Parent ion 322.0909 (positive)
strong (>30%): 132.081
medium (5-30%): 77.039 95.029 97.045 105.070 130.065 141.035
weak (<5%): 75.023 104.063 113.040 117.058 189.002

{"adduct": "[M+H]+", "formula": "C16H16FNO3S", "precursor_ion": "C16H17FNO3S+", "groups": "methoxy; sulfonamide; benzene ring; aryl fluoride", "smiles": "COc1ccc(F)cc1S(=O)(=O)N1CCc2ccccc2C1", "instrument": "Bruker timsTOF Pro 2", "collision_energy": "40 eV", "ccs": "164.8"}
